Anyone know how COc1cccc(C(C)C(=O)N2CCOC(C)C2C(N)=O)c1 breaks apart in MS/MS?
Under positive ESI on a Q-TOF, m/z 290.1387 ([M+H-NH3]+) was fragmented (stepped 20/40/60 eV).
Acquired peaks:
[77.0395,0.14 C6H5+; 79.0551,0.14 C6H7+; 82.0661,0.05 C5H8N+; 91.0548,0.06 C7H7+; 100.0762,0.85 C5H10NO+; 103.0548,0.16 C8H7+; 105.0704,0.32 C8H9+; 120.0575,0.09 C8H8O+; 135.0810,1.00 C9H11O+; 262.1445,0.36 C15H20NO3+; 290.1394,0.07 C16H20NO4+]
Ion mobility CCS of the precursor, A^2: 163.8
